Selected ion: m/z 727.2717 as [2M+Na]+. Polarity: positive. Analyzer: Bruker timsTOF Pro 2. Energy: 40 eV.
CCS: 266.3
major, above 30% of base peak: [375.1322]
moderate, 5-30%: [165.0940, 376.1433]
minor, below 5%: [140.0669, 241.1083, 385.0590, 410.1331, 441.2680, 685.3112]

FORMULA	C20H20N2O4
FRAGMENTS	375.1322 C20H20N2NaO4+
RDBE	12
SMILES	C(CO)C(NC(=O)c1c[nH]c(=O)c2ccccc12)c1ccc(OC)cc1
